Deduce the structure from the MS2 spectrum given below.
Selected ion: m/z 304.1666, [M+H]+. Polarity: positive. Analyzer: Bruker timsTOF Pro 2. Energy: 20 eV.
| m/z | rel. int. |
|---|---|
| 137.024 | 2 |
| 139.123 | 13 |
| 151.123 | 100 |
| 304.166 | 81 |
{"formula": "C16H21N3O3", "groups": "amide; phenol; benzene ring; pyrazole", "smiles": "CCc1nn(C)c(CC)c1CNC(=O)c1cc(O)cc(O)c1"}
